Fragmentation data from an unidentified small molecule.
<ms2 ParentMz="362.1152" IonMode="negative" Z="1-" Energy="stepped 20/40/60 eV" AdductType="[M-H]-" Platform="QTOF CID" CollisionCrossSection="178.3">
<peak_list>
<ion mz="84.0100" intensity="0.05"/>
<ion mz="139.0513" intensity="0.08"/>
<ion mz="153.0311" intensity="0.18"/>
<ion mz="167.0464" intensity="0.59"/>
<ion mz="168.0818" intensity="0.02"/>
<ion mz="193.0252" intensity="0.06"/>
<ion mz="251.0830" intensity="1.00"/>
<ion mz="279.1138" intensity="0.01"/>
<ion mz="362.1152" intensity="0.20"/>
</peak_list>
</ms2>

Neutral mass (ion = [M-H]-): 362.1152 + 1.0073 = 363.1225 Da.
Within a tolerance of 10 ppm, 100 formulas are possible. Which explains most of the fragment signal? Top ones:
C13H17N9O2S -0.3 ppm, 100%
C20H17N3O4 +1.6 ppm, 100%
C17H18FN3O5 -1.6 ppm, 100%
C10H15F2N9O4 +2.7 ppm, 100%
Rather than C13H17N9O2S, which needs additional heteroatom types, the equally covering C20H17N3O4 is selected (+1.6 ppm, RDBE 14).
Main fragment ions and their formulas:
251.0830 C15H11N2O2-, loss of C5H5NO2
193.0252 C8H5N2O4-, loss of C12H11N
167.0464 C7H7N2O3-, loss of C13H9NO
153.0311 C6H5N2O3-, loss of C14H11NO
139.0513 C6H7N2O2-, loss of C14H9NO2
Substructure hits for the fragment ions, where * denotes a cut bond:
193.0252 *C(=O)CN1C(=O)C(=O)N(C2CC2)C1=O
167.0464 *CN1C(=O)C(=O)N(C2CC2)C1=O
153.0311 *N1C(=O)C(=O)N(C2CC2)C1=O
Record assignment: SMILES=O=C(CN1C(=O)C(=O)N(C2CC2)C1=O)Nc1ccccc1-c1ccccc1; formula=C20H17N3O4
